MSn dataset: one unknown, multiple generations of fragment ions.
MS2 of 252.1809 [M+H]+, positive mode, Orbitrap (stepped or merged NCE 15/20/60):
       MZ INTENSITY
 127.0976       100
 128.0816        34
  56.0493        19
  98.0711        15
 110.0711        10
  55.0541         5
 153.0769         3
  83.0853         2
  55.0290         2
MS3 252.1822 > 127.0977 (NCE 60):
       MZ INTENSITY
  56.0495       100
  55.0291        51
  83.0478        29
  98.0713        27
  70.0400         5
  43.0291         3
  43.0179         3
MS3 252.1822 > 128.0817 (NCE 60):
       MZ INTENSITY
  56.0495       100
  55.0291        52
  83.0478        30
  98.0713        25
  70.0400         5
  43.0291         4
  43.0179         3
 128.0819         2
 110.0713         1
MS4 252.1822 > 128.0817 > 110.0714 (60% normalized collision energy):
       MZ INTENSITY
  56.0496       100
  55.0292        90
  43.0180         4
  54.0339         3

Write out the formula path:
C12H22N5O+ -(C7H11NO)-> C5H11N4+
- What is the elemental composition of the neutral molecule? C12H21N5O
- Structure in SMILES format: CCc1n[nH]c(CNC(=O)NC2(C)CCCC2)n1
